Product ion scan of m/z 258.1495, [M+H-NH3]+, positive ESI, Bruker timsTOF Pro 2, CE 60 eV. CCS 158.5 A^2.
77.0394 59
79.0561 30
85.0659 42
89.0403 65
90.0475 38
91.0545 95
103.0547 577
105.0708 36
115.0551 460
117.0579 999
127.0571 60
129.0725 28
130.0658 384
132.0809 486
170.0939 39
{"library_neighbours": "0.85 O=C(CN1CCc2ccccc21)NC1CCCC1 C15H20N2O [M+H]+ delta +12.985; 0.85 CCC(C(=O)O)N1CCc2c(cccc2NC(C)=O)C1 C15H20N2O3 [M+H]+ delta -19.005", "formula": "C16H22N2O2", "smiles": "c1ccc2c(c1)CC(NC(=O)CC1(OC)CCC1)C2N", "name": "N-[(1R,2R)-1-amino-2,3-dihydro-1H-inden-2-yl]-2-(1-methoxycyclobutyl)acetamide"}
